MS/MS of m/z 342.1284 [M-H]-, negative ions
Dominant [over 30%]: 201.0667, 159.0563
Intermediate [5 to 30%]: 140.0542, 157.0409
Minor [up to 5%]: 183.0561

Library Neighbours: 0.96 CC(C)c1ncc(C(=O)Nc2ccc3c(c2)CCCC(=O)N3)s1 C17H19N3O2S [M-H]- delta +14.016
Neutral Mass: 343.1354
Formula: C18H21N3O2S
Rdbe: 10
Groups: amide, lactam, benzene ring, thiazole
Smiles: CC(C)(C)c1ncc(C(=O)Nc2ccc3c(c2)CCCC(=O)N3)s1
Instrument: Bruker timsTOF Pro 2
Collision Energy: 40 eV
Ccs: 207.8
